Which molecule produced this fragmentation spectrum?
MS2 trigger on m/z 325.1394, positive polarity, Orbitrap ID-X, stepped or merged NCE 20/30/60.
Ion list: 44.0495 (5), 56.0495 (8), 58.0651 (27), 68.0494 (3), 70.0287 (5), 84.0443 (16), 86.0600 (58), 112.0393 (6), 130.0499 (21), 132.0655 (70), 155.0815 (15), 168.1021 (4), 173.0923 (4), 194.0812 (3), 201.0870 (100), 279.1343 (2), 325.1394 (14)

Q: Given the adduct [M+H]+, what is the neutral mass? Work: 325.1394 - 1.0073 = 324.1321 Da.
Mass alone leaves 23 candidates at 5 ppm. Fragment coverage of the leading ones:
C15H20N2O6 0.0 ppm, 100%
C13H22F2N2O3S +0.6 ppm, 99%
C10H21ClN6O4 +2.6 ppm, 99%
C9H21N6O5P +3.1 ppm, 99%
C12H21FN2O7 -3.6 ppm, 99%
C15H20N2O6 (0.0 ppm, RDBE 7) gives the best fit to the product ions.
Explaining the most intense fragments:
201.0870 C8H13N2O4+, loss of C7H8O2
132.0655 C5H10NO3+, loss of C10H11NO3
130.0499 C5H8NO3+, loss of C10H13NO3
86.0600 C4H8NO+, loss of C11H13NO5
58.0651 C3H8N+, loss of C12H13NO6
Observed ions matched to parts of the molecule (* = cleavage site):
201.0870 *CCNC(=O)N1CCOC(C(=O)O)C1
132.0655 *N1CCOC(C(=O)O)C1
130.0499 *N1CCOC(C(=O)O)C1
86.0600 *C1CN(*)CCO1
Verdict: COc1ccc(OCCNC(=O)N2CCOC(C(=O)O)C2)cc1 (formula C15H20N2O6).
